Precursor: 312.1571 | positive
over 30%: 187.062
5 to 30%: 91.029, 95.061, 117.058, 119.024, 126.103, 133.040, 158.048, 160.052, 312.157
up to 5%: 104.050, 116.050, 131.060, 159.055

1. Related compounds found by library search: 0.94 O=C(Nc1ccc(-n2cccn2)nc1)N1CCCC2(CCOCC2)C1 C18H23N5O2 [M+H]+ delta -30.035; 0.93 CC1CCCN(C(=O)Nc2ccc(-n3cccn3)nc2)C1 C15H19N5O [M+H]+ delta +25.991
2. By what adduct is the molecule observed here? [M+H]+
3. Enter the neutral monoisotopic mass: 311.1495
4. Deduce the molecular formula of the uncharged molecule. C15H17N7O
5. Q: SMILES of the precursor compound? CN(Cc1cnn(C)c1)C(=O)Nc1ccc(-n2cccn2)nc1
6. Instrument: Bruker timsTOF Pro 2
7. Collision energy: 20/40/60 eV combined
8. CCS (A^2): 175.6
